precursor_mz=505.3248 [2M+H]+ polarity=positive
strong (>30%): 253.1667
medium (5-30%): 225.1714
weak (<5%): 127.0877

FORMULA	C12H20N4O2
FRAGMENTS	253.1667 C12H21N4O2+, 225.1714 C11H21N4O+, 127.0877 C6H11N2O+
SMILES	CC1C(=O)NCCN1Cc1nnc(C(C)(C)C)o1
INSTRUMENT	Bruker timsTOF Pro 2
COLLISION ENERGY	20 eV
CCS	219.9
